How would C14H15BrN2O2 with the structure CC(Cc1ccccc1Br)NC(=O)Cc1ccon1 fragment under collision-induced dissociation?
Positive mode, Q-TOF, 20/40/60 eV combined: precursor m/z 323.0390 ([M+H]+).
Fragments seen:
HIGH (above 30% of base peak) at m/z 168.966 [C7H6Br+].
MID (5-30%) at m/z 90.047 [C7H6+], 110.024 [C5H4NO2+], 127.051 [C5H7N2O2+], 196.997 [C9H10Br+], 323.040 [C14H16BrN2O2+].
LOW (below 5%) at m/z 82.029 [C4H4NO+], 89.039 [C7H5+].
CCS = 159.1
